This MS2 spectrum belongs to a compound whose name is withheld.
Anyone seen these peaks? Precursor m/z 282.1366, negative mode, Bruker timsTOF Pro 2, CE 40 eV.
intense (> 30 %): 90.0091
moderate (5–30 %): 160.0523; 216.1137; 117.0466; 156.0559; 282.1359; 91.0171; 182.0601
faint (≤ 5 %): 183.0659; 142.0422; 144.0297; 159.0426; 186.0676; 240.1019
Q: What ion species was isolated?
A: [M-H]-
Q: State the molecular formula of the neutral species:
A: C15H17N5O
Q: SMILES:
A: CC(C)(C)NC(=O)c1ccc(-n2ncc(C#N)c2N)cc1
Q: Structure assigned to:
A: 4-(5-amino-4-cyano-1H-pyrazol-1-yl)-N-tert-butylbenzamide
